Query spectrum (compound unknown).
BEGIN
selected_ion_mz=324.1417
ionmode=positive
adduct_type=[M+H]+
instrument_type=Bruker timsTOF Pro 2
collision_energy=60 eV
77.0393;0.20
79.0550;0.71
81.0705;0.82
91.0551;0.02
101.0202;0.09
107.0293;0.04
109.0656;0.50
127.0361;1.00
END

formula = C17H19F2NO3
smiles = O=C(O)CCN(Cc1cccc(F)c1F)C(=O)C1C2CCCC21
